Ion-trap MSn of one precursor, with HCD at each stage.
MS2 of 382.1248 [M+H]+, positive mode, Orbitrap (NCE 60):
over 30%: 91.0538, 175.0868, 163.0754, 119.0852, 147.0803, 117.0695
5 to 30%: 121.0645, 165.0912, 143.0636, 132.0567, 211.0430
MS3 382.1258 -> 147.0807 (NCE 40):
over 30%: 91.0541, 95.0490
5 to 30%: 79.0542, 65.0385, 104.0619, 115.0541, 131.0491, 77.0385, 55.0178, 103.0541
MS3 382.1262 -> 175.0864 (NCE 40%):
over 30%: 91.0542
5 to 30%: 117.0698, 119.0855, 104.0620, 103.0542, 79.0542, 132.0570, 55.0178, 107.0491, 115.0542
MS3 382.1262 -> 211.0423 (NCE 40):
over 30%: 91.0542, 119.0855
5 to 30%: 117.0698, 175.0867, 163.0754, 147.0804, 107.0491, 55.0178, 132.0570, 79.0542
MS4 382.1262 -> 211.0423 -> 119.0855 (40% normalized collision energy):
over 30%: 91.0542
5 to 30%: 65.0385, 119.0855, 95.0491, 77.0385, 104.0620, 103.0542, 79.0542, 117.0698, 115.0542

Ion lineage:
C17H24N3O3S2+ -(C7H13N3O2S2)-> C10H11O+
C17H24N3O3S2+ -(C7H13N3S)-> C10H11O3S+ -(CO3S)-> C9H11+
{"formula": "C17H23N3O3S2", "smiles": "CC1(C)Cc2cc(S(=O)(=O)NCc3nnc(C(C)(C)C)s3)ccc2O1"}
